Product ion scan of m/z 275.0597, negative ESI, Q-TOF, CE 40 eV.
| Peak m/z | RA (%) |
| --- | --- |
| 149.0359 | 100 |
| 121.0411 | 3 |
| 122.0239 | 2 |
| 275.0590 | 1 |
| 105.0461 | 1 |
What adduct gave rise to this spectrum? [M-H]-. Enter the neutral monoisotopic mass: 276.0666. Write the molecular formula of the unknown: C14H13ClN2O2. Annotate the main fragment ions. 149.0359 C7H5N2O2-; 121.0411 C6H5N2O-. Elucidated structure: Cc1c(Cl)cccc1C(=O)Nc1c[nH]c(=O)c(C)c1.
